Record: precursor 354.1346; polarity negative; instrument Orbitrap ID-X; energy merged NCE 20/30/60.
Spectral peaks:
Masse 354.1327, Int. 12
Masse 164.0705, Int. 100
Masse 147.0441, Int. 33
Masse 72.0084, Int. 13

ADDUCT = [M-H]-
FORMULA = C20H21NO5
CLASS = Organic acids and derivatives > Carboxylic acids and derivatives
SMILES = C(C(=O)NC(Cc1ccccc1)C(=O)O)c1ccc2c(c1)OCCCO2
